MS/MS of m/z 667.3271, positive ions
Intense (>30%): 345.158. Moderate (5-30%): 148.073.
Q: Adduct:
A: [2M+Na]+
Q: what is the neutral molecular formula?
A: C20H22N2O2
Q: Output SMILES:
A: O=C(C1NCCOc2ccccc21)N1CC(Cc2ccccc2)C1
Q: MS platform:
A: Bruker timsTOF Pro 2
Q: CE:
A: 60 eV
Q: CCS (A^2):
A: 262.3
